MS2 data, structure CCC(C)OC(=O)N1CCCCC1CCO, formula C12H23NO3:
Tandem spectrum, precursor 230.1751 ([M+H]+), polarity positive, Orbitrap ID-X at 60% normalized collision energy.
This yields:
1) 44.0494[15.2%] <C2H6N+>
2) 55.0541[33.9%] <C4H7+>
3) 56.0494[16.0%] <C3H6N+>
4) 67.0540[100.0%] <C5H7+>
5) 69.0697[15.7%] <C5H9+>
6) 70.0649[17.8%] <C4H8N+>
7) 71.0490[54.2%] <C4H7O+>
8) 84.0806[50.3%] <C5H10N+>
9) 95.0853[70.1%] <C7H11+>
10) 112.1119[36.8%] <C7H14N+>
11) 128.0705[16.8%] <C6H10NO2+>
12) 130.1226[62.1%] <C7H16NO+>
